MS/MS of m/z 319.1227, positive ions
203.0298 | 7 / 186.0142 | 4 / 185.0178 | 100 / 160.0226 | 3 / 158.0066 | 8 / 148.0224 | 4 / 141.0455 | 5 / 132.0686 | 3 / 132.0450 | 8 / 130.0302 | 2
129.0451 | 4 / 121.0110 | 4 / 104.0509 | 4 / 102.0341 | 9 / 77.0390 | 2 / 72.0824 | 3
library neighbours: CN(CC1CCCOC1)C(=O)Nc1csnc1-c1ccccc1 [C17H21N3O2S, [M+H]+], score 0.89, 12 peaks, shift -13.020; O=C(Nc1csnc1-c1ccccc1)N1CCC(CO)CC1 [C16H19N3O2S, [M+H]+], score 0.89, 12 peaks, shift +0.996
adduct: [M+H]+
neutral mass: 318.1150
formula: C15H18N4O2S
diagnostic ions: 77.0390 = phenyl; 72.0824 = valine immonium
rdbe: 9
groups: amide; urea; benzene ring
smiles: c1cccc(-c2nscc2NC(=O)NC(C(N)=O)C(C)C)c1
instrument: Bruker timsTOF Pro 2
collision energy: 60 eV
ccs: 173.6
